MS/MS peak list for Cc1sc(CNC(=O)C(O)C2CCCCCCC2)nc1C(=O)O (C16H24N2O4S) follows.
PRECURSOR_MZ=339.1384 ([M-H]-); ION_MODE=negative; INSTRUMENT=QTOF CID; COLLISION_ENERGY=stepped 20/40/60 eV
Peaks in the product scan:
339.1399 9 C16H23N2O4S-
295.1486 39 C15H23N2O2S-
127.0338 100 C5H7N2S-
97.9951 9
CCS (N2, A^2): 182.8
